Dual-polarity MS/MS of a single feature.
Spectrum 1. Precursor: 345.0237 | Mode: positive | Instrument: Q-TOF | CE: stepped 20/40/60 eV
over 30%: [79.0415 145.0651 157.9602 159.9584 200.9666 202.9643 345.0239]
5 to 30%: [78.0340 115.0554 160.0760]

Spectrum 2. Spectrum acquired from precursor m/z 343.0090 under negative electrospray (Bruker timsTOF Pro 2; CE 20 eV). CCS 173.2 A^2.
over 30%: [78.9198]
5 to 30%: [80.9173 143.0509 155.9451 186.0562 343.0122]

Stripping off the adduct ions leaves 344.0164 from 345.0237 as [M+H]+, 344.0163 from 343.0090 as [M-H]-.
formula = C16H13BrN2O2
fragments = from the [M+H]+ precursor, 200.9666 C6H6BrN2O+; 157.9602 C5H5BrN+; 145.0651 C10H9O+; 79.0415 C5H5N+; 78.0340 C5H4N+
smiles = c1nccc(C(=O)NC(C)c2cc3ccccc3o2)c1Br
